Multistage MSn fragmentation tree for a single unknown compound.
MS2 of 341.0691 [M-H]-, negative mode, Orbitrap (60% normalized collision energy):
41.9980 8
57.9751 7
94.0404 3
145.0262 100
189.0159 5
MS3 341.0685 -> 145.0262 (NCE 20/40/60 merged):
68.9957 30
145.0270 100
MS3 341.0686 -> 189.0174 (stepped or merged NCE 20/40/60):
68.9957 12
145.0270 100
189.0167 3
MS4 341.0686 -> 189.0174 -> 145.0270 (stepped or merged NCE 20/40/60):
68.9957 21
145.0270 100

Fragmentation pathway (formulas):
C14H12F3N4OS- -(C7H8N4OS)-> C7H4F3-
Predicted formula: C14H13F3N4OS
Compound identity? N-[1-(5-Methyl-1,3,4-thiadiazol-2-yl)azetidin-3-yl]-2-(trifluoromethyl)benzamide
Structure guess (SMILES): FC(F)(F)c1ccccc1C(=O)NC1CN(c2nnc(C)s2)C1
